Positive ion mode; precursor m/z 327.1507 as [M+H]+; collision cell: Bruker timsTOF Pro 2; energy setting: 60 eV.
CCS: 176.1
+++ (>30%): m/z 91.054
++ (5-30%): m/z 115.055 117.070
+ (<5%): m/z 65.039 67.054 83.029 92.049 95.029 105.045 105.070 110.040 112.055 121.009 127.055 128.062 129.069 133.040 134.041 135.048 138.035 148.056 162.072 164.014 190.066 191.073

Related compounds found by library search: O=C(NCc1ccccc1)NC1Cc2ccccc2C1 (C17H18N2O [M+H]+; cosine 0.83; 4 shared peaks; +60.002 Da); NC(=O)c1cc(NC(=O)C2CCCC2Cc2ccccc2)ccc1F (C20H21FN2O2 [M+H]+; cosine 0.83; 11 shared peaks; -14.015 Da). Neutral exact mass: 326.1431. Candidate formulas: C19H19FN2O2 (+1.1 ppm), C14H22N4O3S (+6.6 ppm), C14H25F2O4P (-7.4 ppm); 42 CHNOPSFCl formulas within 10 ppm. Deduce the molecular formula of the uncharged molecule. C19H19FN2O2. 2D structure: NC(=O)c1cc(NC(=O)C2(Cc3ccccc3)CCC2)ccc1F.
